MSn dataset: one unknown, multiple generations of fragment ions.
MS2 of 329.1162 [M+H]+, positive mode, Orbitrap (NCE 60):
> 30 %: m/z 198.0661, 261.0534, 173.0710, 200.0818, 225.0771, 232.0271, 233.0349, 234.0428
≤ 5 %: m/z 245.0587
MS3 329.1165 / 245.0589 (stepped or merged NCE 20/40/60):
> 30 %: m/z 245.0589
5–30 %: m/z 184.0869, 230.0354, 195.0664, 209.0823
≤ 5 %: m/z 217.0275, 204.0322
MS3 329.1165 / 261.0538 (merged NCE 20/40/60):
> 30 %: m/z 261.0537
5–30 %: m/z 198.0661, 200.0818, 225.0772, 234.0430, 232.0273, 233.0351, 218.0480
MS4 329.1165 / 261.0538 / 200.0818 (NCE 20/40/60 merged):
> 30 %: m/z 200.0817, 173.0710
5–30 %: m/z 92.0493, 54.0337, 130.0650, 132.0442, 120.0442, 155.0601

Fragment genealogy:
C17H18ClN4O+, minus C5H8O gives C12H10ClN4+
C17H18ClN4O+, minus C5H8 gives C12H10ClN4O+, minus CClN gives C11H10N3O+
What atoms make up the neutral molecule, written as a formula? C17H17ClN4O. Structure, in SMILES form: Clc1ncc2c(n1)N(C1CCCC1)c1ccccc1C(=O)N2C.
